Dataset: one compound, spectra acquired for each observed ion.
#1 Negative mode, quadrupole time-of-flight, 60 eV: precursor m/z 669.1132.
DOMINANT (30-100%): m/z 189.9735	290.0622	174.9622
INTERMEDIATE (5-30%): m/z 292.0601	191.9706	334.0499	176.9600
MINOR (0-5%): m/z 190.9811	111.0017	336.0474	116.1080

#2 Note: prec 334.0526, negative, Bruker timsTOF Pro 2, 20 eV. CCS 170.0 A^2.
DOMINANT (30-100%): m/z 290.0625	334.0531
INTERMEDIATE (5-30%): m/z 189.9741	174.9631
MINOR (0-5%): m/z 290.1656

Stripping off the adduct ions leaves 335.0602 from 669.1132 as [2M-H]-, 335.0599 from 334.0526 as [M-H]-.
1. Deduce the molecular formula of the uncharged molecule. C13H18ClNO5S
2. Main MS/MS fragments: from the [2M-H]- precursor, 290.0622 C12H17ClNO3S-; 189.9735 C6H5ClNO2S-; 174.9622 C6H4ClO2S-
3. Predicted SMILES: CC(C)C(C)(O)CNS(=O)(=O)c1cc(Cl)cc(C(=O)O)c1
